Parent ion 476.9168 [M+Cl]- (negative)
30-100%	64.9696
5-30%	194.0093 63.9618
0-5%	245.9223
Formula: C16H15BrN2O2S3
Fragments: 245.9223 C7H5BrNO2S-; 63.9618 O2S-
Smiles: Cc1nc(-c2cc(S(=O)(=O)NCc3ccc(Br)cc3)c(C)s2)cs1
Name: N-[(4-bromophenyl)methyl]-2-methyl-5-(2-methyl-1,3-thiazol-4-yl)thiophene-3-sulfonamide
Instrument: Orbitrap ID-X
Collision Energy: NCE 60%
